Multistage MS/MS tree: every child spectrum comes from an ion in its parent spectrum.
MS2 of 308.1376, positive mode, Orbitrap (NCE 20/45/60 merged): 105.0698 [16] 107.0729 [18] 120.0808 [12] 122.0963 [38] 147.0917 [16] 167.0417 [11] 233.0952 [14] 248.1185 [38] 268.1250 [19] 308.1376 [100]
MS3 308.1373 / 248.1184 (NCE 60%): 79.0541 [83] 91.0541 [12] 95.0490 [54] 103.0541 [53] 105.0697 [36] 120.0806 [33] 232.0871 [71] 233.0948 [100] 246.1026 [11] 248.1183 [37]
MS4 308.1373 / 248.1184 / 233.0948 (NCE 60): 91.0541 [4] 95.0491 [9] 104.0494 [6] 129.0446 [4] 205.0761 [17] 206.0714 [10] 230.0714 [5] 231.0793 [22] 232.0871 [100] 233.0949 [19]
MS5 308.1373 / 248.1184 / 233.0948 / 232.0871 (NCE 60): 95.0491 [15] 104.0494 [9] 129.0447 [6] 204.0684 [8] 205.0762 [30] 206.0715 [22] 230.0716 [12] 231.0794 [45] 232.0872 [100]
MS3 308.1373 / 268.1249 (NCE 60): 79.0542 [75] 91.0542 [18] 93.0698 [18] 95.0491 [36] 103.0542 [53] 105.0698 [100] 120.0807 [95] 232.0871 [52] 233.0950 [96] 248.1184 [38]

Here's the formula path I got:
C16H17F3N3+, minus F3H3 gives C16H14N3+, minus CH3 gives C15H11N3+, minus H gives C15H10N3+
C16H17F3N3+, minus F2H2 gives C16H15FN3+
adduct: [M+H]+
formula: C16H16F3N3
smiles: Cc1cc(C)cc(NC(N)=Nc2ccccc2C(F)(F)F)c1
name: 1A-116
